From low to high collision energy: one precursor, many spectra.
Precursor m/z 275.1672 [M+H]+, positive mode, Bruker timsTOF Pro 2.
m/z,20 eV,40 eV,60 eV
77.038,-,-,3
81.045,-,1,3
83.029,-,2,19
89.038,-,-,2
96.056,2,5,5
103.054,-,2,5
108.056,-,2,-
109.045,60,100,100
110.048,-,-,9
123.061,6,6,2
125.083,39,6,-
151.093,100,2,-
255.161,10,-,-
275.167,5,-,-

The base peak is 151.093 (C10H12F+) when the collision energy is low and 109.045 (C7H6F+) when it is high.
1. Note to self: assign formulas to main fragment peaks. 255.161 C15H19N4+, 151.093 C10H12F+, 125.083 C5H9N4+, 109.045 C7H6F+
2. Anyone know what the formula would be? C15H19FN4
3. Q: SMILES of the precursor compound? CC(C)C(NCc1nccc(N)n1)c1ccc(F)cc1
4. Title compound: 2-({[1-(4-fluorophenyl)-2-methylpropyl]amino}methyl)pyrimidin-4-amine
